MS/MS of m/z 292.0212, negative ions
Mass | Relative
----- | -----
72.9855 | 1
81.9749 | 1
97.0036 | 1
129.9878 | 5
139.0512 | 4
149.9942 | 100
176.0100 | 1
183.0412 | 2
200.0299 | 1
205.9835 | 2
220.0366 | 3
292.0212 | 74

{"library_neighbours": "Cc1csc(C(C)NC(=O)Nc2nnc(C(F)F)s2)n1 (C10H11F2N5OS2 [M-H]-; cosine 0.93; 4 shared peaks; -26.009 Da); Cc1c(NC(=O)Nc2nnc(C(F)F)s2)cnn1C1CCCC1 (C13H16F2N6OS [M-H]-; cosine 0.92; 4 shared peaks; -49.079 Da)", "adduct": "[M-H]-", "neutral_mass": "293.0282", "formula": "C9H9F2N3O4S", "precursor_ion": "C9H8F2N3O4S-", "smiles": "O=C(O)C1CCC(C(=O)Nc2nnc(C(F)F)s2)O1", "instrument": "Bruker timsTOF Pro 2", "collision_energy": "20/40/60 eV combined", "ccs": "166.4"}
